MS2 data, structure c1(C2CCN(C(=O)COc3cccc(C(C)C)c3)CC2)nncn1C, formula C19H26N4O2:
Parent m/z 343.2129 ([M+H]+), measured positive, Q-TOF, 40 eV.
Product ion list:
m/z  Int.  assignment
207.125  100  C10H15N4O+
110.072  98  C5H8N3+
96.082  41  C6H10N+
167.130  23  C8H15N4+
119.086  16  C9H11+
325.203  15  C19H25N4O+
82.066  14  C5H8N+
165.114  13  C8H13N4+
150.103  13  C8H12N3+
107.050  10  C7H7O+
149.097  10  C10H13O+
91.055  8  C7H7+
240.139  8  C16H18NO+
126.067  8
343.214  7  C19H27N4O2+
242.155  7  C16H20NO+
84.056  6  C3H6N3+
282.160  5
124.085  5
123.080  5  C8H11O+
Collision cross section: 179.9
